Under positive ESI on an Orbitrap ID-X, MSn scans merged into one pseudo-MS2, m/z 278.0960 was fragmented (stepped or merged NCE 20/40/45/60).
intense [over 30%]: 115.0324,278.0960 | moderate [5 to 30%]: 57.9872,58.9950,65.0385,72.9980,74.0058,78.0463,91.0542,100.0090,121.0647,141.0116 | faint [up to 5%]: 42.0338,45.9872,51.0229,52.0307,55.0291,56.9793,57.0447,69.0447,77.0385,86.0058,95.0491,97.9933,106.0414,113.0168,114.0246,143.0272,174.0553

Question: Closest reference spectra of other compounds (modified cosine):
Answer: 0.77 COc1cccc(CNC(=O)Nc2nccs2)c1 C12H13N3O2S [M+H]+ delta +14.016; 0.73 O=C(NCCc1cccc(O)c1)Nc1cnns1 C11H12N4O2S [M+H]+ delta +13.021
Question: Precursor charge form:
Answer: [M+H]+
Question: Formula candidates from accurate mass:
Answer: C11H9F2N7 (-0.1 ppm), C13H15N3O2S (+0.8 ppm), C21H11N (-1.5 ppm), C8H10F3N7O (-4.2 ppm), C10H13F2N3O4 (+4.7 ppm); 15 CHNOPSFCl formulas within 5 ppm
Question: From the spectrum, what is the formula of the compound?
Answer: C13H15N3O2S
Question: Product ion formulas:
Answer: 121.0647 C8H9O+; 115.0324 C4H7N2S+; 100.0090 C3H4N2S+; 91.0542 C7H7+; 78.0463 C6H6+
Question: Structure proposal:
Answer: CNc1ncc(C(=O)NCc2cccc(OC)c2)s1
